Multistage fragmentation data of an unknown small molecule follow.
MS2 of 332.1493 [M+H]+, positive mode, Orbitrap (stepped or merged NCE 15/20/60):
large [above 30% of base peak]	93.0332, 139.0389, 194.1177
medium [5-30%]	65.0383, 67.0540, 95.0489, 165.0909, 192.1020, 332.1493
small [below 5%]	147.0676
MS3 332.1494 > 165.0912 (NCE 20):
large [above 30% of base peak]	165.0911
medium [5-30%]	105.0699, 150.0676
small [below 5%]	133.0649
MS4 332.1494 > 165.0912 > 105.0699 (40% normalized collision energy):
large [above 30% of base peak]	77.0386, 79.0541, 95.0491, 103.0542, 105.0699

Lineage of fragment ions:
C18H22NO5+ -(C8H9NO3)-> C10H13O2+ -(C2H4O2)-> C8H9+
Formula: C18H21NO5
Smiles: C1c2cc(OC)c(OC)cc2CCN1C(C)c1ccc(C(=O)O)o1
Name: 5-[1-(6,7-dimethoxy-1,2,3,4-tetrahydroisoquinolin-2-yl)ethyl]furan-2-carboxylic acid
